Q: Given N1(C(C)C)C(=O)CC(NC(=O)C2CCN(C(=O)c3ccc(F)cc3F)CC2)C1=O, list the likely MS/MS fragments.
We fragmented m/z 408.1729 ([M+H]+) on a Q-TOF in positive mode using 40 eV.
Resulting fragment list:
> 141.0149:100
> 170.0422:7
> 224.0881:35
CCS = 188.3
